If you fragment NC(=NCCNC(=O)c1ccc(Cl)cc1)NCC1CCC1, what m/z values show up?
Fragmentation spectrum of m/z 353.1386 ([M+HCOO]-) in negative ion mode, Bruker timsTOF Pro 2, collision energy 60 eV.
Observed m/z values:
mz_values = np.array([85.039, 109.076, 111.000, 197.042, 197.047, 198.054])
intensity_values = np.array([8, 35, 100, 3, 6, 4])
ion = ["", "C6H9N2-", "C6H4Cl-", "", "", ""]
